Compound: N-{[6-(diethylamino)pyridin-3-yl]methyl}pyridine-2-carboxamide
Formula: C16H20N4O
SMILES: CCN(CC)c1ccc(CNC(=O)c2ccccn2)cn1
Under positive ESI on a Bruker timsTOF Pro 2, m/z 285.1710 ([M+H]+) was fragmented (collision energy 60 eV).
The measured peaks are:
[78.0341,39.7]
[79.0419,21.4]
[80.0499,40.2]
[95.0607,37.2]
[107.0608,100.0]
[108.0681,36.9]
[122.0718,31.6]
[135.0924,31.0]
[150.0667,84.2]
[150.1030,47.7]
[162.0670,29.1]
[178.0982,33.1]
Collision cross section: 173.0
